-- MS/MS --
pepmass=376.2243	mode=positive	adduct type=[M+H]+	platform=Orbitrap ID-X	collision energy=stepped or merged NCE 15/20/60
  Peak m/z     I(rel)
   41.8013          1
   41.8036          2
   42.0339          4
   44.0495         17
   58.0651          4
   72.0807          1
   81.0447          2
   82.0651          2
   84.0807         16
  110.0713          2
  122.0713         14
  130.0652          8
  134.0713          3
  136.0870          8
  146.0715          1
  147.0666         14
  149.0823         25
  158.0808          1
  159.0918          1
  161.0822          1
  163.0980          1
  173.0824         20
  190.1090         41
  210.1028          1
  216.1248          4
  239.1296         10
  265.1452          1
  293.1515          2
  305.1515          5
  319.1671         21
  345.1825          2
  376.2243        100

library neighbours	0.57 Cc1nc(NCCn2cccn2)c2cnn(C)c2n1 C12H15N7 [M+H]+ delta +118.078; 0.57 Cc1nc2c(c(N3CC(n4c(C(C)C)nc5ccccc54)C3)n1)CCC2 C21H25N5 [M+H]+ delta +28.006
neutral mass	375.2171
formula	C21H25N7
smiles	Cc1cc(Nc2cc(N3CCN(C)CC3)nc(C=Cc3ccccc3)n2)n[nH]1
